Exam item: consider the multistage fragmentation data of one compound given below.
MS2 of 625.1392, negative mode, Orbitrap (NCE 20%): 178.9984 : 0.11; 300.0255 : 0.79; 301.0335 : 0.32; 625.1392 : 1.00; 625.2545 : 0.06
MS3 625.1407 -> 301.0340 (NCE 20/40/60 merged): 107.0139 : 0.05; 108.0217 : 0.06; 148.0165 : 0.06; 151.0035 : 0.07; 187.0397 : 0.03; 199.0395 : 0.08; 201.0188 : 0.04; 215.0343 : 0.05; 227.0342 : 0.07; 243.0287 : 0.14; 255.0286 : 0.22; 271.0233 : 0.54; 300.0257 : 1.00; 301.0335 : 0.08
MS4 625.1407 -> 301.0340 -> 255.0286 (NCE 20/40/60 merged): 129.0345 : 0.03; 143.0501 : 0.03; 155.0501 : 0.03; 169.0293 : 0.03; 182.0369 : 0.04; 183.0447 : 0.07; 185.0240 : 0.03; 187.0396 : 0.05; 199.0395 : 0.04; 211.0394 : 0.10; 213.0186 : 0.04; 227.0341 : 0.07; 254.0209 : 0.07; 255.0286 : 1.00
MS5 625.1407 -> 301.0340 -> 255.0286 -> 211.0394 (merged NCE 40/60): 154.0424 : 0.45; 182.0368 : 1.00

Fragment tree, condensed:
C27H29O17- -(C12H20O10)-> C15H9O7- -(CH2O2)-> C14H7O5- -(CO2)-> C13H7O3-
{"adduct": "[M-H]-", "formula": "C27H30O17", "class": "Flavonoids / Flavonoid glycosides", "smiles": "O1C(CO)C(OC2OC(CO)C(O)C(O)C2O)C(O)C(O)C1Oc1c(-c2ccc(O)c(O)c2)oc2cc(O)cc(O)c2c1=O", "reported_from": "Prunus persica, Prunus dulcis, Prunus avium"}
